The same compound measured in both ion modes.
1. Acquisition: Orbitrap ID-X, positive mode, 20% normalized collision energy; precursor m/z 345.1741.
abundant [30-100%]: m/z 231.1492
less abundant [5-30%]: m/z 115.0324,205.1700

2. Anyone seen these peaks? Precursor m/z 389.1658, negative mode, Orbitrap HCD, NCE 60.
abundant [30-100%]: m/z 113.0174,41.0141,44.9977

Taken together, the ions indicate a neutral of 344.1668 from 345.1741 as [M+H]+, 344.1676 from 389.1658 as [M+HCOO]-.
formula: C18H24N4OS
fragments: from the [M+H]+ precursor, 231.1492 C14H19N2O+; 205.1700 C13H21N2+; 115.0324 C4H7N2S+
smiles: Cc1cnc(NC(=O)NC2CCN(CCc3ccccc3)CC2)s1
